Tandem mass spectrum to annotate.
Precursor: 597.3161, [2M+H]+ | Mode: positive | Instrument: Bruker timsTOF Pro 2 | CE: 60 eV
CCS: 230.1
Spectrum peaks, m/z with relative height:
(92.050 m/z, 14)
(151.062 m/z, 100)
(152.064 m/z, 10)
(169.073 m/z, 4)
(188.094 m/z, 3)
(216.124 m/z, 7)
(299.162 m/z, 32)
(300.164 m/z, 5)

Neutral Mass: 298.1542
Precursor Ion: C30H37N12O2+
Formula: C15H18N6O
Rdbe: 10
Groups: amide, pyridine
Smiles: O=C(c1nc2n(n1)CCCN2)N(Cc1cccnc1)C1CC1
